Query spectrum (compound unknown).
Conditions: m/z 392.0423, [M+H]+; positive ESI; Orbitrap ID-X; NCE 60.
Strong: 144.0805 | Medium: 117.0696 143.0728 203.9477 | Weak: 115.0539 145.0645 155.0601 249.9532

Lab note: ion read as [M+H]+, so M = 392.0423 - 1.0073 = 391.0350 Da.
Allowing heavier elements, C17H18BrN3OS fits at -1.0 ppm (RDBE 10).
Candidate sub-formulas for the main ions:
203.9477 C6H7BrNS+, loss of C11H12N2O
144.0805 C10H10N+, loss of C7H9BrN2OS
143.0728 C10H9N+, loss of C7H10BrN2OS
Here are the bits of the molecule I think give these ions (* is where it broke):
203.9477 *c1nc(Br)sc1C(C)C
144.0805 *CCc1c[nH]c2ccccc12
143.0728 *CCc1c[nH]c2ccccc12
Hence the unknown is CC(C)c1sc(Br)nc1C(=O)NCCc1c[nH]c2ccccc12, corresponding to C17H18BrN3OS.
Which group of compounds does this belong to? Indoles and derivatives / Indoles
